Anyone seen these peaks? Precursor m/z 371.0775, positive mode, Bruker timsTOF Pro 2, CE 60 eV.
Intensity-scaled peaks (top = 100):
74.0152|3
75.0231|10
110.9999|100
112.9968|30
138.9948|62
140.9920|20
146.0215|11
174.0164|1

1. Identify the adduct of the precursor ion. [M+H]+
2. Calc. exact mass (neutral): 370.0696
3. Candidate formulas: C17H14ClF3N2O2 (+1.7 ppm), C12H15Cl2F3N6 (+4.0 ppm), C18H9F3N4O2 (+6.7 ppm); 165 CHNOPSFCl formulas within 10 ppm
4. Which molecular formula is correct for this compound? C17H14ClF3N2O2
5. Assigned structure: O=C(CCCNC(=O)c1ccc(Cl)cc1)Nc1ccc(F)c(F)c1F
